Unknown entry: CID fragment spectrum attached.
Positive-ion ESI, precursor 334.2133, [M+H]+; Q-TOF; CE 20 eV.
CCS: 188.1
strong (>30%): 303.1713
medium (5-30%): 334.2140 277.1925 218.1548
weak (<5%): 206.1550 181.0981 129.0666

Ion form [M+H]+; neutral M computed as 334.2133 - 1.0073 = 333.2060.
Against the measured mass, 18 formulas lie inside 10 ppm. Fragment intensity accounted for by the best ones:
C18H27N3O3 +2.3 ppm, 100%
C13H28ClN7O +4.9 ppm, 97%
C12H28N7O2P +5.4 ppm, 100%
Fragment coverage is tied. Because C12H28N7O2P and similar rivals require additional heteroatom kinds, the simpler C18H27N3O3 is chosen (+2.3 ppm; RDBE 7).
Sub-formulas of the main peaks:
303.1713 C17H23N2O3+, loss of methylamine (CH5N)
277.1925 C16H25N2O2+, loss of C2H3NO
218.1548 C14H20NO+, loss of C4H8N2O2
181.0981 C9H13N2O2+, loss of C9H15NO
Matched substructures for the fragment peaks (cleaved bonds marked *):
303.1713 *C(=O)NC(=O)CCN1CCC(Oc2cc(C)ccc2C)CC1
277.1925 *NC(=O)CCN1CCC(Oc2cc(C)ccc2C)CC1
218.1548 *CN1CCC(Oc2cc(C)ccc2C)CC1
181.0981 *C(=O)NC(=O)CCN1CCC(*)CC1
On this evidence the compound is 1-{3-[4-(2,5-dimethylphenoxy)piperidin-1-yl]propanoyl}-3-methylurea (C18H27N3O3), SMILES CNC(=O)NC(=O)CCN1CCC(Oc2cc(C)ccc2C)CC1.
